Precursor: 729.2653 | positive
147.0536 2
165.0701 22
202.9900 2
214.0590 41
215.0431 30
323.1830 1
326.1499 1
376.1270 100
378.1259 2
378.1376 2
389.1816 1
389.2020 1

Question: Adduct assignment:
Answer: [2M+Na]+
Question: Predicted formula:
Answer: C19H19N3O4
Question: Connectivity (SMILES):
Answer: Cc1ccc(C(CC(=O)O)NC(=O)Cn2c(=O)[nH]c3ccccc32)cc1
Question: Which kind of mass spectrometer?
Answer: Bruker timsTOF Pro 2
Question: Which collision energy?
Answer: 60 eV
Question: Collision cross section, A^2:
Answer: 269.1
